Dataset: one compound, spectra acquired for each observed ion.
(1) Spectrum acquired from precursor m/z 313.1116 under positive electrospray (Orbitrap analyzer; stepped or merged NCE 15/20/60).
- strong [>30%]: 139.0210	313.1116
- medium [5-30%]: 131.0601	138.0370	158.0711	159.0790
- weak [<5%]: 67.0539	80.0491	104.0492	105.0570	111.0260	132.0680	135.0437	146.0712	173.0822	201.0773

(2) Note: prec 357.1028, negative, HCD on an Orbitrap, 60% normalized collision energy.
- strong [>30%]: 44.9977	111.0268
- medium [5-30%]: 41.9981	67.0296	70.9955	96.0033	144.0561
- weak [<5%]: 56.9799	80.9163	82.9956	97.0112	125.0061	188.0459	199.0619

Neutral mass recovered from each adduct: 312.1043 from 313.1116 as [M+H]+; 312.1046 from 357.1028 as [M+HCOO]-.
Formula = C16H16N4OS
Fragments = from the [M+H]+ precursor, 201.0773 C10H9N4O+; 159.0790 C9H9N3+; 158.0711 C9H8N3+; 139.0210 C7H7OS+; 138.0370 C7H8NS+
Smiles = Cc1cc(C(=O)NCc2ccc(-n3ccnc3)nc2)sc1C
